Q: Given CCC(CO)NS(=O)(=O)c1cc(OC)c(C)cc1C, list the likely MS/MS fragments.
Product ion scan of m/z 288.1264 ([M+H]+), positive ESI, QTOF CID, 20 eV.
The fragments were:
msms:
- [72.081, 15]
- [135.081, 100]
- [163.086, 3]
- [199.043, 27]
- [216.068, 5]
- [288.122, 3]
Ion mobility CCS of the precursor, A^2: 163.2
